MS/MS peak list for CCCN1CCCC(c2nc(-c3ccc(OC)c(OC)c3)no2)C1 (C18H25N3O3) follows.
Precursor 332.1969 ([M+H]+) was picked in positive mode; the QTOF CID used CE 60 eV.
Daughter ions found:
over 30%: 84.0813,98.0969,126.1286
5 to 30%: 70.0654,77.0388,82.0656,86.0968,94.0418,110.0365,110.0963,112.0765,112.1123,121.0287,122.0371,125.0605,137.0607,154.1237,163.0640,177.0668,191.0816
